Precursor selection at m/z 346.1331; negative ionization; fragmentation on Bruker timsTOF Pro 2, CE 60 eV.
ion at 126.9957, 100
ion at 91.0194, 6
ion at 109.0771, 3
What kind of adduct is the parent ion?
[M-H]-
Elemental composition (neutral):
C18H22ClN3O2
Assigned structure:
Cc1n[nH]c(C)c1CC(=O)N1CCCC(Oc2ccccc2Cl)C1
